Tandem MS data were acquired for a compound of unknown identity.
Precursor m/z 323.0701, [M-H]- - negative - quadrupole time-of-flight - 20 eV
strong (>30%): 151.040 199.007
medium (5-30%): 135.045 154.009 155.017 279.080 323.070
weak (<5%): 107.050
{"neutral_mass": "324.0780", "neutral_losses": "CO2 (carbon dioxide) to 279.080", "formula": "C14H16N2O5S", "rdbe": "8", "smiles": "c1cc(C(=O)O)c(C)cc1S(=O)(=O)Nc1c(CC)noc1C"}
